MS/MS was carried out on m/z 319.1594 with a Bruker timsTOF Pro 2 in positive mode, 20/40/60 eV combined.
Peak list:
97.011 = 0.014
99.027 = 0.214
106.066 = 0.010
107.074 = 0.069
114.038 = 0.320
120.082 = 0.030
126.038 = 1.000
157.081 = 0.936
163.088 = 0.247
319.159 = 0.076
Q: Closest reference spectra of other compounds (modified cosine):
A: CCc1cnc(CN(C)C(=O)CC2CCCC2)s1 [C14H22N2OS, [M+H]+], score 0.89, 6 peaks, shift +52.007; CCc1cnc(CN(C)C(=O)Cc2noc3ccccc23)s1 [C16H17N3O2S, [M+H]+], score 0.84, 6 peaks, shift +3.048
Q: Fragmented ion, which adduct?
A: [M+H]+
Q: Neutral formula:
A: C16H22N4OS
Q: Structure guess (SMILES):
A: CCc1cnc(CN(C)C(=O)NCCc2ccc(C)nc2)s1
